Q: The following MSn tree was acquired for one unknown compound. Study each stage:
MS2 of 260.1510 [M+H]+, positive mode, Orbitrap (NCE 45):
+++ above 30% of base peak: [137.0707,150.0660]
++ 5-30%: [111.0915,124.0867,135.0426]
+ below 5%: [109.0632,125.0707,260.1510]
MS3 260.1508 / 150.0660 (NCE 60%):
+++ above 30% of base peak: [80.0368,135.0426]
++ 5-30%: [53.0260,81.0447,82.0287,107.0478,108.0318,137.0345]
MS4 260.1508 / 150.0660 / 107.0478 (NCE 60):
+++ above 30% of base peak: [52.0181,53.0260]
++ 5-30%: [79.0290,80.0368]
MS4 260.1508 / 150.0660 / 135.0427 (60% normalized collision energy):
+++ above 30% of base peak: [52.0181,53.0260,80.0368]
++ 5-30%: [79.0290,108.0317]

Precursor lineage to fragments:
C13H18N5O+, minus C6H10N2 gives C7H8N3O+, minus C2H3O gives C5H5N3+
C13H18N5O+, minus C6H10N2 gives C7H8N3O+, minus CH3 gives C6H5N3O+
formula: C13H17N5O
smiles: CNc1ccc(NC(=O)c2c(C)nn(C)c2C)cn1
